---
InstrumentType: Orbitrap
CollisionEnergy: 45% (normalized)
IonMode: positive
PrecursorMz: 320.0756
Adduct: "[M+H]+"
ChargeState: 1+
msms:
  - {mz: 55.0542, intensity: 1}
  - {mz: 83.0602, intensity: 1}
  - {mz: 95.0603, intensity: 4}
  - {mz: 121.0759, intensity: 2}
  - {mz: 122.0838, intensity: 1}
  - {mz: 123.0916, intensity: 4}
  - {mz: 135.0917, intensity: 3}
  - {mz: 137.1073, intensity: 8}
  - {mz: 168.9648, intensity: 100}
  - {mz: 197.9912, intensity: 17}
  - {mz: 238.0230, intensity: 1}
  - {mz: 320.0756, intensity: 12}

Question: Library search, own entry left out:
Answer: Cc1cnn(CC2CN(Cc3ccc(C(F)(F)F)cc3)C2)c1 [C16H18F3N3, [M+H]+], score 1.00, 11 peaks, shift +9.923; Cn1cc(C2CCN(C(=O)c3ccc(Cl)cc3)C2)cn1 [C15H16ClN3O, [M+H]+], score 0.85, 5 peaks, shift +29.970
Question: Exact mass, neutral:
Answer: 319.0684
Question: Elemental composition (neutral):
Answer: C15H18BrN3
Question: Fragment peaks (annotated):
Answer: 197.9912 C8H9BrN+, 168.9648 C7H6Br+, 137.1073 C8H13N2+, 135.0917 C8H11N2+, 123.0916 C7H11N2+, 95.0603 C5H7N2+
Question: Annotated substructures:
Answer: tertiary amine, benzene ring, pyrazole, aryl bromide
Question: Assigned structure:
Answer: Cc1cnn(CC2CN(Cc3cccc(Br)c3)C2)c1
